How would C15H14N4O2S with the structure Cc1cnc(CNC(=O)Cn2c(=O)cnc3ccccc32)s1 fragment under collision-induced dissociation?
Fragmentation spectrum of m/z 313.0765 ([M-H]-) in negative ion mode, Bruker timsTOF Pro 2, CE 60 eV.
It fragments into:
Major (>30%):
102.035; 117.046 [C7H5N2-]; 130.054 [C8H6N2-]; 131.062 [C8H7N2-]; 145.041 [C8H5N2O-]
Moderate (5-30%):
77.040; 129.046 [C8H5N2-]
Minor (<5%):
104.051
Ion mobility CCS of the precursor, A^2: 171.0
